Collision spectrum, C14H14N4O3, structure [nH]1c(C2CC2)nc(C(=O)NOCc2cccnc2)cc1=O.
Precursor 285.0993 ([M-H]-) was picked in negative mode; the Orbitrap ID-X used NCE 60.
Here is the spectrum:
#1 41.9981 | 0.30 "CNO-"
#2 65.9980 | 0.17
#3 66.0344 | 0.36
#4 134.0479 | 0.05 "C7H6N2O-"
#5 135.0558 | 1.00 "C7H7N2O-"
#6 151.0506 | 0.10 "C7H7N2O2-"
#7 163.0506 | 0.12 "C8H7N2O2-"
